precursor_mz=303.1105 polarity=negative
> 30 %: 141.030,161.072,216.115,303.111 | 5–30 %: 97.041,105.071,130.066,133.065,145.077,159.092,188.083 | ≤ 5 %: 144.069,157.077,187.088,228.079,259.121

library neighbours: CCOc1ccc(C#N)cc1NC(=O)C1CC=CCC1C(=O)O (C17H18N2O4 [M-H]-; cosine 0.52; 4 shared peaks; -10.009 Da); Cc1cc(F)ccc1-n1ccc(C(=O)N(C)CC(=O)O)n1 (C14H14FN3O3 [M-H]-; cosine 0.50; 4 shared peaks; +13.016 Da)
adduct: [M-H]-
formula: C14H16N4O4
fragments: 228.079 C12H10N3O2-; 188.083 C10H10N3O-; 105.071 C8H9-
neutral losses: C2H5NO2 (glycine) to 228.079
groups: carboxylic acid, amide, benzene ring
smiles: c1(C)ccc(C)c(-n2cnc(=O)n2CC(=O)NCC(=O)O)c1
name: 2-{2-[2-(2,5-dimethylphenyl)-5-oxo-2,5-dihydro-1H-1,2,4-triazol-1-yl]acetamido}acetic acid
instrument: Bruker timsTOF Pro 2
collision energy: stepped 20/40/60 eV
ccs: 173.2
